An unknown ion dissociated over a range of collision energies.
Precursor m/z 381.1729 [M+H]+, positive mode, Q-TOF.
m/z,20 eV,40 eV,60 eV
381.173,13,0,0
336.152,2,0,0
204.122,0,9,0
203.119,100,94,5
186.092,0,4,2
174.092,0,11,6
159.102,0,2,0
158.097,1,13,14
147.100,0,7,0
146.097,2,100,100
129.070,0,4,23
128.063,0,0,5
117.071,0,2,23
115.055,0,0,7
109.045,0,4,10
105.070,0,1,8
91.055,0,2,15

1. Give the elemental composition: C21H21FN4O2
2. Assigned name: 1-({3-[(4-fluorophenyl)methyl]-1,2,4-oxadiazol-5-yl}methyl)-3-phenylpyrrolidine-3-carboxamide
3. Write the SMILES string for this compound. NC(=O)C1(c2ccccc2)CCN(Cc2nc(Cc3ccc(F)cc3)no2)C1
